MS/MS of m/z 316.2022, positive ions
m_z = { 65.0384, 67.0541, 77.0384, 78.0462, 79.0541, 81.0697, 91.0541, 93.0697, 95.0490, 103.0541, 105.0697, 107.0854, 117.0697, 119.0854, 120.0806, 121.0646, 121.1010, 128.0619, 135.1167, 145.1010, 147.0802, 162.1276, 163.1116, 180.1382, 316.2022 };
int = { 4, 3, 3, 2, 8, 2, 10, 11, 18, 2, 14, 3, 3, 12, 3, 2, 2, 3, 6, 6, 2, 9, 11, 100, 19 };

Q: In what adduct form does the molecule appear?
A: [M+H]+
Q: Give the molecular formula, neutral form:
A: C18H25N3O2
Q: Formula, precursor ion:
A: C18H26N3O2+
Q: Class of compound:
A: Organic acids and derivatives > Carboxylic acids and derivatives > Amino acids, peptides, and analogues
Q: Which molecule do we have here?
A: Saxagliptin
Q: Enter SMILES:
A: N#CC1CC2CC2N1C(=O)C(N)C12CC3CC(CC(O)(C3)C1)C2
Q: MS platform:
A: Orbitrap ID-X, MSn scans merged into one pseudo-MS2
Q: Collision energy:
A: stepped or merged NCE 20/30/40/60
